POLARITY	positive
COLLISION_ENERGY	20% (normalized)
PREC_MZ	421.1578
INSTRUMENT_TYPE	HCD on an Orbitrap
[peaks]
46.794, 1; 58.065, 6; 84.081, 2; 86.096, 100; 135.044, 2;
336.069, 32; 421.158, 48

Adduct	[M+H]+
Candidate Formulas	C24H24N2O3S (-0.6 ppm), C14H20ClF3N10 (-1.9 ppm), C15H25ClN6O6 (-4.5 ppm), C14H25FN8O2S2 (-4.9 ppm); 93 CHNOPSFCl formulas within 5 ppm
Formula	C24H24N2O3S
Smiles	CCc1cc2c(=O)c(-c3nc4ccccc4s3)coc2c(CN2CCCCC2)c1O
Name	SZL P1-41
